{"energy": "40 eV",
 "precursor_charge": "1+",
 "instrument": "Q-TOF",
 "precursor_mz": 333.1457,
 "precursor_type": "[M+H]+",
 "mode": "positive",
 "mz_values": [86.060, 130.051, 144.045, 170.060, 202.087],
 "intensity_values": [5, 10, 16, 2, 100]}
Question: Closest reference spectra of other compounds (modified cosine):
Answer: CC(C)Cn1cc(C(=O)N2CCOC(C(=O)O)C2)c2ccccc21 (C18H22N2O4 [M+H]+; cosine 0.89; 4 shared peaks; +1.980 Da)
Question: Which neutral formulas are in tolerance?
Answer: C23H18F2 (+2.3 ppm), C11H22F2N2O7 (-3.3 ppm), C17H20N2O5 (+3.6 ppm), C17H29ClS2 (-4.5 ppm), C17H21ClN4O (-5.9 ppm); 58 CHNOPSFCl formulas within 10 ppm
Question: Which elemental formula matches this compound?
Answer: C17H20N2O5
Question: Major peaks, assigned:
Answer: 202.087 C12H12NO2+; 144.045 C9H6NO+; 130.051 C5H8NO3+
Question: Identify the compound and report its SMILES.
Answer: COCCn1cc(C(=O)N2CCOC(C(=O)O)C2)c2ccccc21
